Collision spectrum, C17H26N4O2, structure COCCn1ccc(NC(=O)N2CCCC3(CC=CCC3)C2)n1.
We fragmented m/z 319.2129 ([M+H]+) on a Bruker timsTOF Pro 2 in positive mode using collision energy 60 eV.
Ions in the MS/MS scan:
65.039 5 C5H5+
67.030 5 C3H3N2+
67.055 28 C5H7+
77.039 91 C6H5+
79.054 85 C6H7+
81.045 31 C4H5N2+
81.070 61 C6H9+
91.055 89 C7H7+
93.071 94 C7H9+
105.071 13 C8H9+
107.086 27 C8H11+
108.056 17 C5H6N3+
109.040 4 C5H5N2O+
110.035 26 C4H4N3O+
118.041 11 C6H4N3+
122.097 12 C8H12N+
136.051 100 C6H6N3O+
150.129 7 C10H16N+
152.144 21 C10H18N+
168.077 10 C7H10N3O2+
